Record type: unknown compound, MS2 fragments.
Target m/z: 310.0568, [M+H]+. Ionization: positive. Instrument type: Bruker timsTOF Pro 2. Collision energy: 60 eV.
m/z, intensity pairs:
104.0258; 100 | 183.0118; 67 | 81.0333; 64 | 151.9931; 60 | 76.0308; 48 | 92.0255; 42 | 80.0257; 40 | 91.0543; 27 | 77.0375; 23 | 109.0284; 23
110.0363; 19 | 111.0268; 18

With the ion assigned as [M+H]+, the free molecule has mass 310.0568 - 1.0073 = 309.0495.
Within 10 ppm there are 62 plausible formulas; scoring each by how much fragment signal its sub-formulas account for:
C14H15NO3S2 +0.6 ppm, 96%
C11H16FNO4S2 -3.1 ppm, 96%
C9H10F3N5O2S -3.9 ppm, 96%
C11H13F2NO5S +4.1 ppm, 96%
C10H14F2N3O2PS -5.6 ppm, 96%
Candidate C14H15NO3S2 preferred (+0.6 ppm, RDBE 8); candidates such as C11H16FNO4S2 achieve the same coverage only with more heteroatom kinds.
Interpreting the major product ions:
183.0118 C8H7O3S+, loss of C6H9NS
151.9931 C7H4O2S+, loss of C7H12NOS
111.0268 C6H7S+, loss of C8H9NO3S
104.0258 C7H4O+, loss of C7H12NO2S2
76.0308 C6H4+, loss of C8H12NO3S2
Verdict: CS(=O)(=O)c1ccccc1C(=O)NCCc1cccs1 (formula C14H15NO3S2).
